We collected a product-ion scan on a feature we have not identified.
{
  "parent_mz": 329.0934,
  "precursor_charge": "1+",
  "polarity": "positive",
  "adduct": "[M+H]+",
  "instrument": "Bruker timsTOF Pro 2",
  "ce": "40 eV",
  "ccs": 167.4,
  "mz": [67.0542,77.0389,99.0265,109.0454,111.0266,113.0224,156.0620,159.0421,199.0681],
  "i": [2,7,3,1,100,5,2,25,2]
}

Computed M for [M+H]+: 329.0934 - 1.0073 = 328.0861
The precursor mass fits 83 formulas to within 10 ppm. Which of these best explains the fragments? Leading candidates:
C8H15F2N6O4P +0.2 ppm, 100%
C15H15F3N2OS +1.2 ppm, 100%
C10H13FN8O2S -1.5 ppm, 100%
C14H14F2N2O5 -2.9 ppm, 100%
C12H13F5N2O3 +4.5 ppm, 100%
Peak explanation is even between C15H15F3N2OS and C14H14F2N2O5. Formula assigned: C15H15F3N2OS (+1.2 ppm, RDBE 8).
Explaining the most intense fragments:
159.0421 C8H6F3+, loss of C7H10N2OS
111.0266 C6H7S+, loss of C9H9F3N2O
77.0389 C6H5+, loss of C9H11F3N2OS; phenyl
For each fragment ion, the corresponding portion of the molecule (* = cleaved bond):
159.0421 *Cc1cccc(C(F)(F)F)c1
111.0266 *CCc1cccs1
77.0389 *c1cccc(*)c1
Compound: O=C(NCCc1cccs1)NCc1cccc(C(F)(F)F)c1; Formula: C15H15F3N2OS
